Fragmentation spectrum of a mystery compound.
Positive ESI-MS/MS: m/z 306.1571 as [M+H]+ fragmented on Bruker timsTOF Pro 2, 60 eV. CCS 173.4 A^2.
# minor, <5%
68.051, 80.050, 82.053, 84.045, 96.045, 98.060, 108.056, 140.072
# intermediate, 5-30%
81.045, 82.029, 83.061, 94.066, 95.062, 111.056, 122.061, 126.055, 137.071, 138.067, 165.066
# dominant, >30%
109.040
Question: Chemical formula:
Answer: C14H19N5O3
Question: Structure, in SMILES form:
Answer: CNC(=O)C1CC(=O)N(C2CN(C(=O)c3ccnn3C)C2)C1
